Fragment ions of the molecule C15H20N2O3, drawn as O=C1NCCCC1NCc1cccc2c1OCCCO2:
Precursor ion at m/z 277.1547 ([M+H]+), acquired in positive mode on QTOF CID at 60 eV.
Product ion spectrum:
77.039 100 C6H5+
135.045 93 C8H7O2+
105.034 47 C7H5O+
79.055 27 C6H7+
123.045 25 C7H7O2+
91.055 21 C7H7+
115.055 19 C9H7+
107.050 11 C7H7O+
95.050 10 C6H7O+
163.077 8 C10H11O2+
117.071 7 C9H9+
94.042 4 C6H6O+
147.045 4 C9H7O2+
93.034 3 C6H5O+
148.051 3 C9H8O2+
122.037 3 C7H6O2+
127.055 2 C10H7+
Collision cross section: 163.6
